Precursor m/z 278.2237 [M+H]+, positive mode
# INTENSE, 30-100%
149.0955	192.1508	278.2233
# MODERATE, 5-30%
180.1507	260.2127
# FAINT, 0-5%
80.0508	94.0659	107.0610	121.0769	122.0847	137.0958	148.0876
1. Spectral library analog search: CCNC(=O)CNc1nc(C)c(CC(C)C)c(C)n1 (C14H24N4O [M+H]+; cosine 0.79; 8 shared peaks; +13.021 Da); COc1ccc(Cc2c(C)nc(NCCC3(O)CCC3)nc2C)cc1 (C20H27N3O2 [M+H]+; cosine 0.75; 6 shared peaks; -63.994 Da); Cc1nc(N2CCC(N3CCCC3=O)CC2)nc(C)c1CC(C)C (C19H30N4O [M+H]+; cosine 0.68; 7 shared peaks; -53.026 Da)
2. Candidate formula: C16H27N3O
3. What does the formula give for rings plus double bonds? 5
4. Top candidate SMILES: Cc1nc(NCCC2(O)CCC2)nc(C)c1CC(C)C
5. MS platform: Bruker timsTOF Pro 2
6. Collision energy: stepped 20/40/60 eV
